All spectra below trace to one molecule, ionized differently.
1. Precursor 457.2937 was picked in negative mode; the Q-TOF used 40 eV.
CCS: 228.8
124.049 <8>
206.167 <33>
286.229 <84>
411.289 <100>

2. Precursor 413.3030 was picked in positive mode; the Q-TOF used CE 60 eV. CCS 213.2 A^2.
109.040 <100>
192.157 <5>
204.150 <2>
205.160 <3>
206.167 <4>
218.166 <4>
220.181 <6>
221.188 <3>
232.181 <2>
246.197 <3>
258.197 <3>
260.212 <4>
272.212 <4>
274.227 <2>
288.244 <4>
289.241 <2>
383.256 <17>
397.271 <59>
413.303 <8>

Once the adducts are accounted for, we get 412.2955 from 457.2937 as [M+HCOO]-; 412.2957 from 413.3030 as [M+H]+.
{"formula": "C23H36N6O", "fragments": "from the [M+HCOO]- precursor, 411.289 C23H35N6O-; 286.229 C18H28N3-; 206.167 C12H20N3-", "smiles": "Cn1cc(C(=O)NCC2CCN(c3cc(C(C)(C)C)nc(C(C)(C)C)n3)CC2)cn1"}
